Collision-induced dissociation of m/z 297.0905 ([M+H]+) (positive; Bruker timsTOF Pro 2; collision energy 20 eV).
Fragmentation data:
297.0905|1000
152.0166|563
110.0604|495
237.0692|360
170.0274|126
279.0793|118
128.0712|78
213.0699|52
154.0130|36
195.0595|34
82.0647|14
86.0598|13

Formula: C13H16N2O4S
Smiles: N1(C(=O)c2csc(C3CC3)n2)CCOC(CC(=O)O)C1
